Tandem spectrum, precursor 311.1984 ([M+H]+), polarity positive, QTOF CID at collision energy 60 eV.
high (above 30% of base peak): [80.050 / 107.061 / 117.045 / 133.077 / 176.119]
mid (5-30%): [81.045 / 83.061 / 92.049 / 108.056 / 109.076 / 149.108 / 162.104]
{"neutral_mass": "310.1906", "precursor_ion": "C17H23N6+", "fragments": "176.119 C10H14N3+; 162.104 C9H12N3+; 133.077 C8H9N2+; 117.045 C7H5N2+; 107.061 C6H7N2+; 83.061 C4H7N2+; 81.045 C4H5N2+; 80.050 C5H6N+", "formula": "C17H22N6", "rdbe": "10", "groups": "aniline nitrogen; pyridine; piperazine; pyrimidine", "smiles": "Cc1cc(N2CCN(c3ccc(N)nc3)CC2)nc(C2CC2)n1"}
